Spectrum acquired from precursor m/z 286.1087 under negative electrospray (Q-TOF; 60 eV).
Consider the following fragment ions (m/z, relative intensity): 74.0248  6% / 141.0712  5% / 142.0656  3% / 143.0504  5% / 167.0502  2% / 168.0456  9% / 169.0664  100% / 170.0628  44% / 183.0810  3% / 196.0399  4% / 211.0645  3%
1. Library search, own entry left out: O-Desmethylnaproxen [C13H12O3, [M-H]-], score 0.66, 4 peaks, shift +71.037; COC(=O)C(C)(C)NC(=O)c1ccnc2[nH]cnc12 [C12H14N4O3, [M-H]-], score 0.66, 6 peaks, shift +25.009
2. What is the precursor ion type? [M-H]-
3. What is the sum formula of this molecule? C16H17NO4
4. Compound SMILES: c1cc(OC)cc2ccc(C(C)C(=O)NCC(=O)O)cc12
